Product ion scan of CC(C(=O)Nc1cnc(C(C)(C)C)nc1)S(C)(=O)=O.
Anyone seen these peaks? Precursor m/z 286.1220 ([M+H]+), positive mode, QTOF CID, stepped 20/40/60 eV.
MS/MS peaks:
80.051; I=0.050 | 82.066; I=0.086 | 95.061; I=0.112 | 123.056; I=0.058 | 124.064; I=0.463 | 136.088; I=0.058 <C7H10N3+> | 207.137; I=0.084 <C11H17N3O+> | 286.123; I=1.000 <C12H20N3O3S+>
